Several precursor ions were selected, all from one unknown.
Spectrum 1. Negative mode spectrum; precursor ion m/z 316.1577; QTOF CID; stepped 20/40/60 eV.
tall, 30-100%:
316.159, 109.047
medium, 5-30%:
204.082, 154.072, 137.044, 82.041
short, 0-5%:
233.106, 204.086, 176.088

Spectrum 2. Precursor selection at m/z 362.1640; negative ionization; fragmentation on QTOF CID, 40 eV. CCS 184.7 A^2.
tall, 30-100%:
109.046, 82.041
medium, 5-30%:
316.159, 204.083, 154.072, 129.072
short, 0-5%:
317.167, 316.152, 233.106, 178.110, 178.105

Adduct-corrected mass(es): 317.1650 from 316.1577 as [M-H]-, 317.1658 from 362.1640 as [M+HCOO]-.
{"formula": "C16H20FN5O", "fragments": "from the [M-H]- precursor, 176.088 C11H11FN-, 154.072 C5H8N5O-, 109.047 C7H6F-, 82.041 C3H4N3-", "smiles": "CC1CCc2c(F)cccc2C1NC(=O)NCc1ncnn1C"}
